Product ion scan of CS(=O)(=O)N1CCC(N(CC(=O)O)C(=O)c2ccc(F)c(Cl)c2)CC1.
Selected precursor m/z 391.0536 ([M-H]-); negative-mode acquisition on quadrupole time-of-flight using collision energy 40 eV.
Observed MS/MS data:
TALL | 186.0131; 128.9915; 185.0099; 171.0021; 150.0363; 222.0498; 78.9862
MEDIUM | 149.0282; 176.0885; 93.9970; 240.0601; 345.0479; 182.9900; 269.0861; 212.0647; 311.0877
Collision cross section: 185.0
